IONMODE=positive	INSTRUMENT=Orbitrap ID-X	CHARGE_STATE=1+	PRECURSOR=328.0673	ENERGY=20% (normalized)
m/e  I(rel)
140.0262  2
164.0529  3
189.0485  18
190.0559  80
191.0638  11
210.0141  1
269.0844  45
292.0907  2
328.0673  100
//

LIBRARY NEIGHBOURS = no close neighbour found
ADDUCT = [M+H]+
NEUTRAL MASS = 327.0597
FORMULA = C17H14ClN3S
RDBE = 12
SMILES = c1sc(=NN=Cc2ccccc2Cl)n(-c2ccccc2)c1C
